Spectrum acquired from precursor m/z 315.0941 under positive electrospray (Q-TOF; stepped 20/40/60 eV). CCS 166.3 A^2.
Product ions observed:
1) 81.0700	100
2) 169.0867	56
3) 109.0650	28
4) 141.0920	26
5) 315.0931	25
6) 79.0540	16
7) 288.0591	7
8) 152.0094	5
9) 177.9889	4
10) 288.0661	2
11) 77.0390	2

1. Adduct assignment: [M+Na]+
2. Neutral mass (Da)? 292.1035
3. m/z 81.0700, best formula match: C6H9+
4. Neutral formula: C12H15F3N2O3
5. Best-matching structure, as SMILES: CC1(C)CCC(CNC(=O)c2ncoc2C(F)(F)F)O1
